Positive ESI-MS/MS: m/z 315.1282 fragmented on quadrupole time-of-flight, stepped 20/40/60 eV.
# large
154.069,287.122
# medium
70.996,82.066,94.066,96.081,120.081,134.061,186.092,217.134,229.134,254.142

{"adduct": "[M+H]+", "formula": "C16H18N4OS", "rdbe": "10", "smiles": "Cc1cccc2nc(C3CCN(Cc4cnns4)CC3)oc12"}
